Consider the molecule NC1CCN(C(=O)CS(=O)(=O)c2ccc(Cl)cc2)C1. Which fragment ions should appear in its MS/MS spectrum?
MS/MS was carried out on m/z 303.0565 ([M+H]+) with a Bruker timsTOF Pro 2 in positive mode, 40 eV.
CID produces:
68.051:31[C4H6N+] 69.059:15[C4H7N+] 70.067:60[C4H8N+] 81.047:8 82.054:3[C4H6N2+] 82.067:5[C5H8N+] 83.074:6[C5H9N+] 85.077:6[C4H9N2+] 87.093:51[C4H11N2+] 97.077:9[C5H9N2+] 99.069:4[C5H9NO+] 110.062:7[C6H8NO+] 111.001:100 111.069:17[C6H9NO+] 128.096:40[C6H12N2O+] 139.006:15 143.082:4 158.967:28[C6H4ClOS+] 174.962:65[C6H4ClO2S+] 303.056:5[C12H16ClN2O3S+]
